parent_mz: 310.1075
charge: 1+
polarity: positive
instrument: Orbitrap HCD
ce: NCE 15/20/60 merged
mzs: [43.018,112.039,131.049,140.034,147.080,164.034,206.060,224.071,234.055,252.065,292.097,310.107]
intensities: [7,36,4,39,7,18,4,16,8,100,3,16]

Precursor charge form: [M+H]+. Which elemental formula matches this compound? C18H15NO4. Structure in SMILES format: CC(=O)CC(c1ccccc1)c1c(O)c2ncccc2oc1=O.
